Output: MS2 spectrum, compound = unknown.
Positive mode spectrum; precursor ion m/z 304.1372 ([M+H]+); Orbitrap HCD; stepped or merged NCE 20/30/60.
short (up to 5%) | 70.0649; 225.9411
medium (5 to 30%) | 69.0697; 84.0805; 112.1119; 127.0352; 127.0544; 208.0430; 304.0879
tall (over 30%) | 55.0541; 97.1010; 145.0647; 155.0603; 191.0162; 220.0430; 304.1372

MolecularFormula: C17H21NO2S. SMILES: CCC1CCCCN1S(=O)(=O)c1ccc2ccccc2c1.
